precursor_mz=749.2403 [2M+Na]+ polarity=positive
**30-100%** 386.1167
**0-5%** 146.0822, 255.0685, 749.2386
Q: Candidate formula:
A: C17H21N3O4S
Q: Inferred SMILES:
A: CC(C)Cn1cnc(S(=O)(=O)N2CCCc3cc(C(=O)O)ccc32)c1
Q: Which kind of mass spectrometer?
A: Bruker timsTOF Pro 2
Q: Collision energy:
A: stepped 20/40/60 eV
Q: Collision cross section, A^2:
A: 260.3
